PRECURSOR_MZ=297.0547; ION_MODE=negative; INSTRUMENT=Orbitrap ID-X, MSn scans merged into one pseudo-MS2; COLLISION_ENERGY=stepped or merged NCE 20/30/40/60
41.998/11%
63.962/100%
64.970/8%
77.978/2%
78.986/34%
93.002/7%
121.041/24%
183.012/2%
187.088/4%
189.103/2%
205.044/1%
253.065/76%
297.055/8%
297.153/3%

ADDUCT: [M-H]-
FORMULA: C12H14N2O5S
PRECURSOR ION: C12H13N2O5S-
FRAGMENTS: 253.065 C11H13N2O3S-; 78.986 CH3O2S-; 63.962 O2S-
SMILES: O=C(NC1CCCS(=O)(=O)C1)c1ccc(C(=O)O)nc1
